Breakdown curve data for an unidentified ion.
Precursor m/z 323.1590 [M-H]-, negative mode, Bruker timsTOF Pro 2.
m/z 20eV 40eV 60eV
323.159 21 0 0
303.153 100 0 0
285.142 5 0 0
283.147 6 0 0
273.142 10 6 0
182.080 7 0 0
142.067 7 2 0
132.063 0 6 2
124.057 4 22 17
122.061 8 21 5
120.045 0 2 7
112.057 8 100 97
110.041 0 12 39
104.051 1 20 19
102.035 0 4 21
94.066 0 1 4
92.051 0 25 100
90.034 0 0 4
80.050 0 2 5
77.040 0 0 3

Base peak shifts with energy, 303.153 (C14H21F2N2O3-) first, then 92.051 (C6H6N-) at the top of the ramp.
Q: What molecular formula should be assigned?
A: C14H23F3N2O3
Q: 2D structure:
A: CCC1OCCC1NC(=O)N1CCC(C(F)(F)F)C(CO)C1
